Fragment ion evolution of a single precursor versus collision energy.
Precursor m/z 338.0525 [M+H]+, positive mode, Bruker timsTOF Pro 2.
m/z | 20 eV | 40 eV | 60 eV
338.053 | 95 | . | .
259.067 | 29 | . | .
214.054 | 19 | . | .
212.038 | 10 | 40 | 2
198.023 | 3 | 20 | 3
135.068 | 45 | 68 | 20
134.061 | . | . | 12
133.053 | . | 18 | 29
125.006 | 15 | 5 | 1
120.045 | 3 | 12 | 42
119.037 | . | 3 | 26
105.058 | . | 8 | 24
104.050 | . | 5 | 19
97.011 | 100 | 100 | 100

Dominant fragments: 259.067 C14H13NO2S+, 214.054 C9H12NO3S+, 212.038 C9H10NO3S+, 198.023 C8H8NO3S+, 135.068 C8H9NO+, 134.061 C8H8NO+, 133.053 C8H7NO+, 125.006 C6H5OS+
Composition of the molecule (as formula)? C15H15NO4S2
Canonical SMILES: CS(=O)(=O)c1ccc2c(c1)N(C(=O)Cc1cccs1)CCO2
